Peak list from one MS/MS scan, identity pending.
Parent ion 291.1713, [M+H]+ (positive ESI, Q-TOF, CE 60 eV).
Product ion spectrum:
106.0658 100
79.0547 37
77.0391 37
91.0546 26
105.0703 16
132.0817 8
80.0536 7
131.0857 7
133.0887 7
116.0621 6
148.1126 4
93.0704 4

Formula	C16H22N2O3
Smiles	c1ccc(NC(=O)C(C)C)cc1CNC(=O)C1CCOC1
